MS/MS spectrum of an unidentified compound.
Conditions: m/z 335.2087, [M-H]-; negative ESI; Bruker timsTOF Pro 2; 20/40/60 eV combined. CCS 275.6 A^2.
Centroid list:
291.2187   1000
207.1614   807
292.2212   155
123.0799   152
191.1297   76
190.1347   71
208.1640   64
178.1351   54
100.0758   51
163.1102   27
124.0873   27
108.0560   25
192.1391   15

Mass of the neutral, [M-H]- basis: 335.2087 + 1.0073 = 336.2160 Da
18 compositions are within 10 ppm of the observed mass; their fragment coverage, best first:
C17H28N4O3 -0.5 ppm, 91%
C10H25FN10O2 +4.1 ppm, 91%
C15H33N2O4P -5.4 ppm, 90%
Parsimony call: C17H28N4O3 (-0.5 ppm, RDBE 6) beats C10H25FN10O2, which covers the fragments equally but needs more heteroatom kinds.
MS2 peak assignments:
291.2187 C16H27N4O-, loss of carbon dioxide (CO2)
207.1614 C11H19N4-, loss of C6H8O3
191.1297 C10H15N4-, loss of C7H12O3
190.1347 C11H16N3-, loss of C6H11NO3
178.1351 C10H16N3-, loss of C7H11NO3
123.0799 C8H11O-, loss of C9H16N4O2
100.0758 C5H10NO-, loss of C12H17N3O2
Portions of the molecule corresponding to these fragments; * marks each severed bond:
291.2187 *C(C(=O)N1CCC(Cc2n[nH]c(C(C)C)n2)CC1)C(C)C
207.1614 *N1CCC(Cc2n[nH]c(C(C)C)n2)CC1
190.1347 *CCC(CC*)Cc1n[nH]c(C(C)C)n1
Our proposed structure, CC(C)c1nc(CC2CCN(C(=O)C(C(=O)O)C(C)C)CC2)n[nH]1, matches the formula C17H28N4O3.
